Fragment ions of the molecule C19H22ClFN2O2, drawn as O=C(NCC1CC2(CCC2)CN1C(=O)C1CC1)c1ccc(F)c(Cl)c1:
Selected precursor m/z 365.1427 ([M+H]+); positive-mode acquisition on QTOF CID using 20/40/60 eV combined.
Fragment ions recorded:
69.0339 → 13
79.0546 → 26
107.0860 → 25
124.1126 → 52
128.9906 → 15
156.9855 → 55
191.1547 → 45
192.1410 → 44
197.0279 → 14
279.1063 → 54
280.0969 → 25
297.1168 → 44
365.1434 → 100
